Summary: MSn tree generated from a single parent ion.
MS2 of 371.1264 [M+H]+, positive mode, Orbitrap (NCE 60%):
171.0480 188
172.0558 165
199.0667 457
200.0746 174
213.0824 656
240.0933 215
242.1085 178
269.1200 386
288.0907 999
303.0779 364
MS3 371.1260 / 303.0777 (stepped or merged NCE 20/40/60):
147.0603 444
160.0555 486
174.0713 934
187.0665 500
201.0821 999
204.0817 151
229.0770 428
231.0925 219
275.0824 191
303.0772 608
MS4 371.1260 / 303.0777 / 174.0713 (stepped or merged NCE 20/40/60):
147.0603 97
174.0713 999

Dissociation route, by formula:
C17H16FN6O3+, minus CH8O3 gives C16H8FN6+
1. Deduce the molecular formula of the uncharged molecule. C17H15FN6O3
2. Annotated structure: c1(N2CC(CO)OC2=O)ccc(-c2ccc(-c3nnn(C)n3)nc2)c(F)c1
3. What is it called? Tedizolid
